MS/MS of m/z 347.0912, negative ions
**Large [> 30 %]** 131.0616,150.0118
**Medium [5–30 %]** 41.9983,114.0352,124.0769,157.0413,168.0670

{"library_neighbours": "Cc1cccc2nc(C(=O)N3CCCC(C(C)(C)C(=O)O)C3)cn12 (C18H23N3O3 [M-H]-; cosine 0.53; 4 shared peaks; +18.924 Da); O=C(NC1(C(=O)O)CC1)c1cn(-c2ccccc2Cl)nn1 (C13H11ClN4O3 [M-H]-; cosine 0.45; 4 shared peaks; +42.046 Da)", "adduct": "[M-H]-", "neutral_mass": "348.0989", "formula": "C16H17ClN4O3", "smiles": "O=C(NC1CCC(C(=O)O)CC1)c1cnnn1-c1ccccc1Cl", "instrument": "Orbitrap ID-X", "collision_energy": "NCE 60"}
